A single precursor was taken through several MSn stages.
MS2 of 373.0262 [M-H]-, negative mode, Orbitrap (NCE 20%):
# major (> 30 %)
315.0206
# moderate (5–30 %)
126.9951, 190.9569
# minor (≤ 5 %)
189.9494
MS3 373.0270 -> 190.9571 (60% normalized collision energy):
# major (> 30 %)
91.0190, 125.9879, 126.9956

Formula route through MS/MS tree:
C14H14ClN2O6S- -(C8H10N2O3)-> C6H4ClO3S-
FORMULA: C14H15ClN2O6S
SMILES: CCc1onc(C)c1NS(=O)(=O)c1ccc(OCC(=O)O)c(Cl)c1
